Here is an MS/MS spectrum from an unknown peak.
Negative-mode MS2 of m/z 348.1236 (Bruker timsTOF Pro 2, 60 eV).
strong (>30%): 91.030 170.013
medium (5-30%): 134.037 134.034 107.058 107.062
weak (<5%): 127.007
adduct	[M-H]-
neutral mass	349.1306
fragments	170.013 C6H5ClN3O-, 107.062 C6H7N2-, 91.030 C5H3N2-
formula	C16H20ClN5O2
rdbe	9
smiles	CCn1nccc1C1OCCC1CNc1ncc(C(N)=O)cc1Cl
